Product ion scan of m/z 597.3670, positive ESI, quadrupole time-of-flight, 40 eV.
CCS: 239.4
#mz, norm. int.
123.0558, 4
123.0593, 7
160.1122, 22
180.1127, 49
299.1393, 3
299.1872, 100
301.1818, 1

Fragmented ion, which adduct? [2M+H]+
Assigned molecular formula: C17H22N4O
Can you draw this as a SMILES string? CCn1cc(C(=O)N2Cc3ccccc3N(C)CC2C)cn1
